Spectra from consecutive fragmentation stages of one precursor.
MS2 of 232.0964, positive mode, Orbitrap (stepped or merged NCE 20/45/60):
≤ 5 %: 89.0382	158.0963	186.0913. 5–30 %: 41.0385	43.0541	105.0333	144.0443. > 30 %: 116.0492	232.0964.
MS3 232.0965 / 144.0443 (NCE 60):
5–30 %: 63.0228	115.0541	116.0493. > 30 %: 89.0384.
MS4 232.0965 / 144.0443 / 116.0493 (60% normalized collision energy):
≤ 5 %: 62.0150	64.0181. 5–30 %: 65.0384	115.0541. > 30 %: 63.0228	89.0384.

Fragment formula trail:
C13H14NO3+, minus C4H8O2 gives C9H6NO+, minus CO gives C8H6N+
1. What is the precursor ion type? [M+H]+
2. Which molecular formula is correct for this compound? C13H13NO3
3. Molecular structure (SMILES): CC(C)c1oc(-c2ccccc2)nc1C(=O)O
